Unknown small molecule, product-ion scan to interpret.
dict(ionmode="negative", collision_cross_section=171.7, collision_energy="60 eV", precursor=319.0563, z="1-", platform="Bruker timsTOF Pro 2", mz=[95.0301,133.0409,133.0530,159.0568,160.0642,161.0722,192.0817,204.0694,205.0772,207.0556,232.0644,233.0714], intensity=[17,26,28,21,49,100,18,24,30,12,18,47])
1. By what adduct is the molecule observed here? [M-H]-
2. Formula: C15H13FN2O3S
3. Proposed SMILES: c1ccc(S(=O)(=O)Nc2ccc3c(c2)CCC(=O)N3)c(F)c1
